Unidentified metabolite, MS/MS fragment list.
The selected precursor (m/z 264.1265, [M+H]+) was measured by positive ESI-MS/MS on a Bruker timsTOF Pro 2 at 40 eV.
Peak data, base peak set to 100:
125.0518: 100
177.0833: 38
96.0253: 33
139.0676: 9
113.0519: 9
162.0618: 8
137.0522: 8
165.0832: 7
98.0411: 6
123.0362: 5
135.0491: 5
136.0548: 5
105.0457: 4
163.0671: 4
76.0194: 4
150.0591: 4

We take [M+H]+, so the intact neutral weighs 264.1265 - 1.0073 = 263.1192 Da.
Tolerance 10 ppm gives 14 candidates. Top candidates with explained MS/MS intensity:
C11H21NO4S +0.4 ppm, 85%
C9H15F2N5O2 -0.6 ppm, 87%
C10H19FN3O2P -2.5 ppm, 74%
C12H14FN5O +3.7 ppm, 95%
C9H18FN5OS -9.1 ppm, 82%
Fragments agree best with C12H14FN5O, which has 8 rings plus double bonds and a +3.7 ppm error.
Explaining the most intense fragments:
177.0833 C10H10FN2+, loss of C2H5N3O
162.0618 C9H7FN2+, loss of C3H8N3O
139.0676 C7H8FN2+, loss of C5H7N3O
137.0522 C7H6FN2+, loss of C5H9N3O
125.0518 C6H6FN2+, loss of C6H9N3O
113.0519 C5H6FN2+, loss of C7H9N3O
96.0253 C5H3FN+, loss of C7H12N4O
Substructures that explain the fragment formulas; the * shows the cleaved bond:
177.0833 *CC1(*)CCN(c2ncccc2F)C1
162.0618 *C1(*)CCN(c2ncccc2F)C1
113.0519 *N(*)c1ncccc1F
96.0253 *c1ncccc1F
The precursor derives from 1-(3-fluoropyridin-2-yl)-3-[(1H-1,2,3-triazol-1-yl)methyl]pyrrolidin-3-ol (C12H14FN5O), SMILES N1(c2ncccc2F)CCC(O)(Cn2ccnn2)C1.
